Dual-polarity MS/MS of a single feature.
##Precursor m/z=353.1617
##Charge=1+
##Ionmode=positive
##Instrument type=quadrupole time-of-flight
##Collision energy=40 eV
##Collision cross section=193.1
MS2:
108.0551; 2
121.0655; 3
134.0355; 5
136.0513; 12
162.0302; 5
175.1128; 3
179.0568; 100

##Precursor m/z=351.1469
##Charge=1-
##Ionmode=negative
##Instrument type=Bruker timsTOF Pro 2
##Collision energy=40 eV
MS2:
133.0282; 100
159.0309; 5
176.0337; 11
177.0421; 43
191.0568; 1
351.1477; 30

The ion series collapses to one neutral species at 352.1544 from 353.1617 as [M+H]+; 352.1542 from 351.1469 as [M-H]-.
{"formula": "C19H20N4O3", "fragments": "from the [M-H]- precursor, 177.0421 C7H5N4O2-, 159.0309 C7H3N4O-", "smiles": "COc1ccc(C2(NC(=O)c3cnc4[nH]c(=O)[nH]c4c3)CCCC2)cc1"}
